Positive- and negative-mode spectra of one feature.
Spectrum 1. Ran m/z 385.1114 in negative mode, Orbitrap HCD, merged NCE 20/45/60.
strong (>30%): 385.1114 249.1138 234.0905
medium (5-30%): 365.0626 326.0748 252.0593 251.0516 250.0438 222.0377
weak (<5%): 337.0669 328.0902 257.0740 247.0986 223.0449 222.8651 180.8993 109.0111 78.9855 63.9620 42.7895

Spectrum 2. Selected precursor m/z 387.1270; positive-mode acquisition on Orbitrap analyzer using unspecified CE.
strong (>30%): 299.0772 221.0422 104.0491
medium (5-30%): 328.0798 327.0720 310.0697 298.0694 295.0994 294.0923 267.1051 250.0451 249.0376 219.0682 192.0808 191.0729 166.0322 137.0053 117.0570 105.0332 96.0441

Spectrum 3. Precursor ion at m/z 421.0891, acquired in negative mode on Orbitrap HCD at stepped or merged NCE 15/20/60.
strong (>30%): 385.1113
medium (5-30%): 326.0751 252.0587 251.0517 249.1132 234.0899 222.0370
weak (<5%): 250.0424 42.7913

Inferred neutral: 386.1187 from 385.1114 as [M-H]-, 386.1197 from 387.1270 as [M+H]+, 386.1197 from 421.0891 as [M+Cl]-
Anyone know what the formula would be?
C22H18N4OS
Interpreted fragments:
from the [M-H]- precursor, 328.0902 C20H14N3S-, 326.0748 C20H12N3S-, 252.0593 C14H10N3S-, 250.0438 C14H8N3S-
Class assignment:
Organosulfur compounds > Thioethers > Aryl thioethers
Identify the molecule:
Axitinib
Can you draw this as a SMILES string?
c1(Sc2ccccc2C(=O)NC)ccc2c(C=Cc3ccccn3)n[nH]c2c1
